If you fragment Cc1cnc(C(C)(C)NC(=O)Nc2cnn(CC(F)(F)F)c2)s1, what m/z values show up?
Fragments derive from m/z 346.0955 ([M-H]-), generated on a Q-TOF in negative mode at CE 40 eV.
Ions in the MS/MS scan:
strong (>30%): 97.0204 81.0333 164.0449 [C5H5F3N3-] 117.0264
medium (5-30%): 98.0073 [C4H4NS-] 94.0417 144.0379 [C5H4F2N3-] 122.0165 [C5HFN3-] 76.0195 163.0115 122.9979 143.0055 170.0181 [C6H2F2N3O-] 104.0268 124.0393 124.0297 124.0343 67.0311 96.0260 104.0236 [C5H2N3-]
Collision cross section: 182.1
